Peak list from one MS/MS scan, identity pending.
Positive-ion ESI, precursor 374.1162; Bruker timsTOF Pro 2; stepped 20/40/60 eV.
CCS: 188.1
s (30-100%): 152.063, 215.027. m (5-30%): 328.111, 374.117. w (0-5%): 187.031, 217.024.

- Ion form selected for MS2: [M+H]+
- MONOISOTOPIC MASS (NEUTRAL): 373.1081
- State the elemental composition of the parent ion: C20H21ClNO4+
- Which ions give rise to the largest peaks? 328.111 C19H19ClNO2+; 215.027 C13H8ClO+; 187.031 C12H8Cl+; 152.063 C12H8+
- Can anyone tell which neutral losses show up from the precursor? CH2O2 (formic acid (or H2O + CO)) to 328.111
- Which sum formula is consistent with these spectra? C20H20ClNO4
- Which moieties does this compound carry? carboxylic acid, amide, benzene ring, aryl chloride
- SMILES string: O=C(NC(C(=O)O)C1CCCOC1)c1cc(-c2ccccc2)ccc1Cl
